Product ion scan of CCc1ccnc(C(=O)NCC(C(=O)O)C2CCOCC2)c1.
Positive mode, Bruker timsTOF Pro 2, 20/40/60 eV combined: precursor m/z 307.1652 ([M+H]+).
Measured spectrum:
No.,M/Z,rel. int.
1,106.065,100
2,95.049,96
3,139.076,61
4,163.087,43
5,289.155,41
6,307.165,32
7,134.061,23
8,77.039,18
9,79.054,16
10,67.054,10
11,95.086,7
12,97.065,7
13,93.070,6
14,91.054,6
15,81.070,4
16,151.087,3
17,65.038,3
18,111.080,2
Collision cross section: 175.9
